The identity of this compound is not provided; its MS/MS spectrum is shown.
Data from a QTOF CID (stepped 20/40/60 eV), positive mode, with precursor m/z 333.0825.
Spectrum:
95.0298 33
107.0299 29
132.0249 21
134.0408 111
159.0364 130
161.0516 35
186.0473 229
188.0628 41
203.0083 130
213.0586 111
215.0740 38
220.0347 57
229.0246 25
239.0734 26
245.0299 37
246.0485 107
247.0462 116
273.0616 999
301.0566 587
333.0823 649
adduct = [M+H]+
precursor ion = C15H14FN4O2S+
formula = C15H13FN4O2S
smiles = c1cc(F)ccc1-n1ncc2c(SC(C)C(=O)OC)ncnc21
